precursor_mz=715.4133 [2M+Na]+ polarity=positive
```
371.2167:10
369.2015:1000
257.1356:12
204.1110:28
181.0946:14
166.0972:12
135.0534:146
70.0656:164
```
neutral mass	346.2117
formula	C17H26N6O2
fragments	369.2015 C17H26N6NaO2+; 135.0534 C5H8N2NaO+; 70.0656 C4H8N+
name	N-[1-(2-methylpropyl)-1H-pyrazol-4-yl]-2-[5-(propan-2-yl)-1,2,4-oxadiazol-3-yl]pyrrolidine-1-carboxamide
smiles	CC(C)Cn1cc(NC(=O)N2CCCC2c2noc(C(C)C)n2)cn1
instrument	Bruker timsTOF Pro 2
collision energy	60 eV
ccs	265.3
